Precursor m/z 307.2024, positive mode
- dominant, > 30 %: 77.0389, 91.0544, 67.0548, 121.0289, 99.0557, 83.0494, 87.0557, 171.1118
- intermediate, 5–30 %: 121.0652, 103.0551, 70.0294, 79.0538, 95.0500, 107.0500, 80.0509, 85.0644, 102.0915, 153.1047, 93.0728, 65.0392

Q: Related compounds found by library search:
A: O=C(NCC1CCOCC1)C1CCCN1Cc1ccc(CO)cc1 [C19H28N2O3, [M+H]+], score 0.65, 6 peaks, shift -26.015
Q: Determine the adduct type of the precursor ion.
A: [M+H]+
Q: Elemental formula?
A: C17H26N2O3
Q: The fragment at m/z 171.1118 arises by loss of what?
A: C9H12O
Q: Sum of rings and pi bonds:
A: 6
Q: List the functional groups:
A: urea; benzene ring
Q: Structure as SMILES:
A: CC(C)c1ccccc1OCCNC(=O)NCC1CCOC1
Q: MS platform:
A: Bruker timsTOF Pro 2
Q: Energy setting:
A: 60 eV
Q: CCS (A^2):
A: 175.7
